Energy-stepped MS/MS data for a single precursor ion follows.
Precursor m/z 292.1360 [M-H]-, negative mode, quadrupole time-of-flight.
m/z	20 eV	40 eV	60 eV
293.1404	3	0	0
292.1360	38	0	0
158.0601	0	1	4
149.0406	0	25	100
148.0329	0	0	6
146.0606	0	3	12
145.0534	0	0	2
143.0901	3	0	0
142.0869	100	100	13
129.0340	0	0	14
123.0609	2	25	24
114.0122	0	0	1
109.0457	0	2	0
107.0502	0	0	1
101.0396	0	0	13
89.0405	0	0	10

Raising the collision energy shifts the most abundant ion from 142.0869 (C7H12NO2-) to 149.0406 (C9H6FO-).
- Which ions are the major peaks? 149.0406 C9H6FO-; 146.0606 C9H8NO-; 142.0869 C7H12NO2-; 129.0340 C9H5O-; 123.0609 C8H8F-; 101.0396 C8H5-
- Suggest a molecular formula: C16H20FNO3
- Resolved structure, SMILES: Cc1ccc(F)c(CC(=O)N2CCC(CC(=O)O)CC2)c1
- Exam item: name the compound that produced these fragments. 2-{1-[2-(2-fluoro-5-methylphenyl)acetyl]piperidin-4-yl}acetic acid
